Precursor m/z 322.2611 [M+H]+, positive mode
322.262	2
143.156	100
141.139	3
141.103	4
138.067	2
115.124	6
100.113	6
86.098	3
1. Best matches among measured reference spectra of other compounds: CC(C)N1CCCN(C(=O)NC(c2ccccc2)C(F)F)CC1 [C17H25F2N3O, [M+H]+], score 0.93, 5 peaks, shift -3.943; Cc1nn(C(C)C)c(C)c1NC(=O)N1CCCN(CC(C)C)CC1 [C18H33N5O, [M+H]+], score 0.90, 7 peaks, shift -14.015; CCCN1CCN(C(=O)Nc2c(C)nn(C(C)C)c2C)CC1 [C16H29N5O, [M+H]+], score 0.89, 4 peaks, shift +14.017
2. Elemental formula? C17H31N5O
3. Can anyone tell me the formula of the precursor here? C17H32N5O+
4. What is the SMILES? CCCN1CCCN(C(=O)Nc2c(C)nn(C(C)C)c2C)CC1
5. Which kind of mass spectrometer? Bruker timsTOF Pro 2
6. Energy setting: stepped 20/40/60 eV
7. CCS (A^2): 182.9
